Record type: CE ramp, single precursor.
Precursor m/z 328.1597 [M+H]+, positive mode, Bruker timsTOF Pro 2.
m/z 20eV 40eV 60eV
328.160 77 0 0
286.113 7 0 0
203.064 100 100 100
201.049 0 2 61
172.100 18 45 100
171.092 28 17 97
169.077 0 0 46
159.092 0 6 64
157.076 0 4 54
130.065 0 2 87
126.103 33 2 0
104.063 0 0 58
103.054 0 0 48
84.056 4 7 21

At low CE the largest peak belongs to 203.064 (C11H11N2S+); by high CE, 172.100 (C11H12N2+) is largest.
Annotated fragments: 203.064 C11H11N2S+, 201.049 C11H9N2S+, 172.100 C11H12N2+, 171.092 C11H11N2+, 169.077 C11H9N2+, 159.092 C10H11N2+, 157.076 C10H9N2+, 126.103 C6H12N3+. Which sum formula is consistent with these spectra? C17H21N5S. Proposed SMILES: Cc1cc(-n2ccnc2)ccc1CSc1nnc(C)n1C(C)C.
